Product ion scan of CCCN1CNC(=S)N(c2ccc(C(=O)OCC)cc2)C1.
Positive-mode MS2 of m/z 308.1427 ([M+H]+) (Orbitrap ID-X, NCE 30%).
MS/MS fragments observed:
72.0803 100 C4H10N+
73.0102 38
73.0392 9
91.0538 3 C7H7+
115.0862 6
194.0637 3 C10H12NOS+
209.0744 81 C10H13N2OS+
235.1310 3 C12H17N3O2+
247.1114 4
249.0691 4 C12H13N2O2S+
266.0962 6 C12H16N3O2S+
308.1423 21 C15H22N3O2S+
